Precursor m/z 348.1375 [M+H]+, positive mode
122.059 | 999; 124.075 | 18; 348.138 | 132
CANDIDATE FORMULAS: C17H21N3O3S (-0.4 ppm), C11H20F3N3O6 (-0.6 ppm), C11H24Cl2FN5O2 (+3.2 ppm); 35 CHNOPSFCl formulas within 5 ppm
FORMULA: C17H21N3O3S
FRAGMENTS: 122.059 C7H8NO+
SMILES: COc1ccc(CN2CCC(NS(=O)(=O)c3ccccc3)C2)cn1
NAME: N-{1-[(6-METHOXYPYRIDIN-3-YL)METHYL]PYRROLIDIN-3-YL}BENZENESULFONAMIDE
INSTRUMENT: Orbitrap ID-X
COLLISION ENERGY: 20% (normalized)
